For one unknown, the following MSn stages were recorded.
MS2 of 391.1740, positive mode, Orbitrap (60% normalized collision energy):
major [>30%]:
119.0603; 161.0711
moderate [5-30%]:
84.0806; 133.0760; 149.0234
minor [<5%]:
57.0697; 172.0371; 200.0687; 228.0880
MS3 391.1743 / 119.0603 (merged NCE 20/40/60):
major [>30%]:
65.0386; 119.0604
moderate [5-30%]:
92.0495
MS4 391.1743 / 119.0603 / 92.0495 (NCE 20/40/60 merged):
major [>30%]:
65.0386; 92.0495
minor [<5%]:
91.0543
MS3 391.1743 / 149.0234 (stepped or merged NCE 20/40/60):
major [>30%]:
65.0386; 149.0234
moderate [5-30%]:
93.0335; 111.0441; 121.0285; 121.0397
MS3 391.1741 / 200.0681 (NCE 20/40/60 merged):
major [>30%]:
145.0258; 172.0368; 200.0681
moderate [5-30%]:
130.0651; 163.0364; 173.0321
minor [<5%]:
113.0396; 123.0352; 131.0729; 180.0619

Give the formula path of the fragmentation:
C20H22F3N4O+, minus C13H15F3N2O gives C7H7N2+, minus CHN gives C6H6N+
C20H22F3N4O+, minus C10H13N3O gives C10H9F3N+
ADDUCT: [M+H]+
FORMULA: C20H21F3N4O
SMILES: O=c1[nH]c2ccccc2n1CCN1CCN(c2cccc(C(F)(F)F)c2)CC1
NAME: Flibanserin
